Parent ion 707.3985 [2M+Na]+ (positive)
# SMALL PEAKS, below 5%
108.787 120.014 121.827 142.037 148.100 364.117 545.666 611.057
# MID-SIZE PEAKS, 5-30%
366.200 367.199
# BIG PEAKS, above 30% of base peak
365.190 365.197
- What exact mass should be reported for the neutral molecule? 342.2056
- Give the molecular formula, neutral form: C19H26N4O2
- Double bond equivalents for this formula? 9
- Substructures: amide, methoxy, tertiary amine, benzene ring, pyrrolidine, pyrazole
- Structure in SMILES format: CCc1c(NC(=O)C2CC(OC)CN2C)cnn1-c1ccccc1C
- Identify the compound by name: (2S,4S)-N-[5-ethyl-1-(2-methylphenyl)-1H-pyrazol-4-yl]-4-methoxy-1-methylpyrrolidine-2-carboxamide
- Which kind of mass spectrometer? Bruker timsTOF Pro 2
- Collision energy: 60 eV
- Collision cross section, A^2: 275.1
